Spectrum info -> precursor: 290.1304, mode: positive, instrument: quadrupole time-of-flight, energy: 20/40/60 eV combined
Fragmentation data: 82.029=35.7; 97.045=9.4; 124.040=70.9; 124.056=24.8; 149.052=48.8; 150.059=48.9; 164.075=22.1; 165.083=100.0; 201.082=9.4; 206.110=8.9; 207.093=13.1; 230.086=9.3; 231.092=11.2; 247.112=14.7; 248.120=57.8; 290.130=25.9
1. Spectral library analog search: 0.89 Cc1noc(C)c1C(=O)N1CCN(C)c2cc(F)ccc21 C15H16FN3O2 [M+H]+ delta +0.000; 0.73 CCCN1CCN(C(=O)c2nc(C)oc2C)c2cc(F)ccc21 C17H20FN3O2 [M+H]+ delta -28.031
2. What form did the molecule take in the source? [M+H]+
3. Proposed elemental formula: C15H16FN3O2
4. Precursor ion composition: C15H17FN3O2+
5. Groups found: amide, aniline nitrogen, benzene ring, aryl fluoride
6. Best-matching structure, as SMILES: c1(F)ccc2c(c1)N(C(=O)c1c(C)noc1C)CCN2C
